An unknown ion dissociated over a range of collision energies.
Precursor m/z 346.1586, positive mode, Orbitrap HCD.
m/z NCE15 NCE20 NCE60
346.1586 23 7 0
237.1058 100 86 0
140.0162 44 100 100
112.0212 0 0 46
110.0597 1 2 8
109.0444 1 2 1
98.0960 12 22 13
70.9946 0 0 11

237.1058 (C12H17N2OS+) dominates at low energy and 140.0162 (C6H6NOS+) at high energy.
So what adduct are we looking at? [M+H]+. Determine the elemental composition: C18H23N3O2S. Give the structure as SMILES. Cc1nc(C)c(C(=O)N2CCC(COc3ncccc3C)CC2)s1.
